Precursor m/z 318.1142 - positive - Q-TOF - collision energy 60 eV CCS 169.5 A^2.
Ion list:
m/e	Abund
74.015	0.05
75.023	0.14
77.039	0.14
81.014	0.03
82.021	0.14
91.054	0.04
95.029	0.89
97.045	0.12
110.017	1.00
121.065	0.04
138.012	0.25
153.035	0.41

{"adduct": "[M+H]+", "formula": "C17H16FNO4", "groups": "ester, amide, methoxy, benzene ring, aryl fluoride", "smiles": "COC(=O)C(NC(=O)c1cc(F)ccc1OC)c1ccccc1"}
